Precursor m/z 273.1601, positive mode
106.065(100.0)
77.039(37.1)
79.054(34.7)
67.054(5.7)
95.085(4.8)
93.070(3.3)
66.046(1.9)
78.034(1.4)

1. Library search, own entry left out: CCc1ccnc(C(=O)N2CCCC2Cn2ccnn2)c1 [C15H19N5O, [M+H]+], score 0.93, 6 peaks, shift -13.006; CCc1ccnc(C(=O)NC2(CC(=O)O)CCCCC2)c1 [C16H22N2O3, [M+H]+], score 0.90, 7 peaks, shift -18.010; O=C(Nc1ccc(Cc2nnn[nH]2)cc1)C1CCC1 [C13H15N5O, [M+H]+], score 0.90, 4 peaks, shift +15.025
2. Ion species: [M+H-H2O]+
3. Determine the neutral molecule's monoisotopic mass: 290.1630
4. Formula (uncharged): C16H22N2O3
5. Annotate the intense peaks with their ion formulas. 106.065 C7H8N+; 95.085 C7H11+; 93.070 C7H9+; 79.054 C6H7+; 77.039 C6H5+; 67.054 C5H7+
6. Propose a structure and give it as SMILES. CCc1ccnc(C(=O)NCC2(C(=O)O)CCCCC2)c1
7. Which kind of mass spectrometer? Bruker timsTOF Pro 2
8. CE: 60 eV
9. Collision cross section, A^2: 164.6
